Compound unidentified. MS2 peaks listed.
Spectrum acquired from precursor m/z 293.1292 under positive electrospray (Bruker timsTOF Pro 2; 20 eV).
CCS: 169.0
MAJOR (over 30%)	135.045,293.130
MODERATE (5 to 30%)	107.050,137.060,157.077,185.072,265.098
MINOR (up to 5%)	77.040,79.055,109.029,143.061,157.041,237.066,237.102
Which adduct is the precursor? [M+H]+. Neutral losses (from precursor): C2H4 (ethylene) to 265.098. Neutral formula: C18H16N2O2. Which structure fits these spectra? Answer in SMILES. N#Cc1cccc2c1CCCN2C(=O)c1ccoc1C1CC1.
